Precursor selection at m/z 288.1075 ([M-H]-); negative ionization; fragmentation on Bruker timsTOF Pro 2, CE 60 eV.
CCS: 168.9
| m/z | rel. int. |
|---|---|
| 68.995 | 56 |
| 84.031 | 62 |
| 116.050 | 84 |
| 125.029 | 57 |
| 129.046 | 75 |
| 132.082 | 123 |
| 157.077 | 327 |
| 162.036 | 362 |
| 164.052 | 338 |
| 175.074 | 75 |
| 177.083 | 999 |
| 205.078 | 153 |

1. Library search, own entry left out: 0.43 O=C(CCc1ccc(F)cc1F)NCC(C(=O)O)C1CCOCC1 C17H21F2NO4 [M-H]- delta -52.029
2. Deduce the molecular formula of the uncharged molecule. C11H14F3N5O
3. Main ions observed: 175.074 C9H10F3-, 132.082 C9H10N-, 84.031 CH2N5-
4. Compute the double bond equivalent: 6
5. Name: rac-(2R,3R)-N-(1H-1,2,3,4-tetrazol-5-yl)-3-(trifluoromethyl)bicyclo[2.2.2]octane-2-carboxamide
6. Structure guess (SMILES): O=C(Nc1nnn[nH]1)C1C2CCC(CC2)C1C(F)(F)F
